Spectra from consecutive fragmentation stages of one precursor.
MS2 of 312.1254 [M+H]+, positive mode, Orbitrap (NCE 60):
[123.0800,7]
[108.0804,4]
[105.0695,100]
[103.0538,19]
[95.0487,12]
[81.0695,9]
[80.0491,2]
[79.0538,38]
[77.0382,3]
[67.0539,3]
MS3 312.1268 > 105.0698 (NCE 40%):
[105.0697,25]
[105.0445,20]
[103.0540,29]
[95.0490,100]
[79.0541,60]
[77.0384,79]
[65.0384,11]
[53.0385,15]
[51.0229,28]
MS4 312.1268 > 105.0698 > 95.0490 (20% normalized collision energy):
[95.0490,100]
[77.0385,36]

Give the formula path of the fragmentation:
C15H22NO4S+ -(C7H13NO4S)-> C8H9+
{"formula": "C15H21NO4S", "smiles": "Cc1ccc(C)c(S(=O)(=O)N2CCCC2CCC(=O)O)c1"}
